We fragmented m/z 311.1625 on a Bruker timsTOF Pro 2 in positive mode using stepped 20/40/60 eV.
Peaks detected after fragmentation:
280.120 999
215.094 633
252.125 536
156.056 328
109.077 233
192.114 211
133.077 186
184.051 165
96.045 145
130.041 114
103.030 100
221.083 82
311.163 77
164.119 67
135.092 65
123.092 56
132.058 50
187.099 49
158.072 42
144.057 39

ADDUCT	[M+H]+
NEUTRAL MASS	310.1542
PRECURSOR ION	C16H19N6O+
FRAGMENTS	280.120 C15H14N5O+; 252.125 C14H14N5+; 215.094 C11H11N4O+; 156.056 C9H6N3+; 109.077 C6H9N2+
NEUTRAL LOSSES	CH5N (methylamine) to 280.120
FORMULA	C16H18N6O
RDBE	11
GROUPS	lactam; aniline nitrogen; nitrile; pyridine; pyrazole
SMILES	Cc1c(C2C(Nc3ccc(C#N)cn3)CC(=O)N2C)cnn1C
